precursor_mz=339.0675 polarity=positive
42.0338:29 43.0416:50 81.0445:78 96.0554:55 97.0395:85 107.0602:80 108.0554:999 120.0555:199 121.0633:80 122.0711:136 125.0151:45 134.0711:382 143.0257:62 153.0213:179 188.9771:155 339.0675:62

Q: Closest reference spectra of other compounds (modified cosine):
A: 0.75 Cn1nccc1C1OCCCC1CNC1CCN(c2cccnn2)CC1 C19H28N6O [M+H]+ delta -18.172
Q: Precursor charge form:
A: [M+H]+
Q: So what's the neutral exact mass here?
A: 338.0604
Q: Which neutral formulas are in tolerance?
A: C13H15N4O3PS (-0.1 ppm), C14H15ClN4O2S (-0.6 ppm), C8H14ClF3N4O5 (-0.8 ppm), C7H14F4N6OS2 (-1.3 ppm), C12H11FN6O3S (+1.4 ppm); 62 CHNOPSFCl formulas within 5 ppm
Q: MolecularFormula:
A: C14H15ClN4O2S
Q: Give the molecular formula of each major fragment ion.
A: 134.0711 C7H8N3+, 120.0555 C6H6N3+, 108.0554 C5H6N3+
Q: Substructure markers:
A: 125.0151 = chlorobenzyl
Q: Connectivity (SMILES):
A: Cc1ccc(S(=O)(=O)NC2CN(c3cnccn3)C2)cc1Cl
Q: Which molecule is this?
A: 3-chloro-4-methyl-N-[1-(pyrazin-2-yl)azetidin-3-yl]benzene-1-sulfonamide
Q: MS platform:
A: Orbitrap ID-X
Q: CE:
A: NCE 45
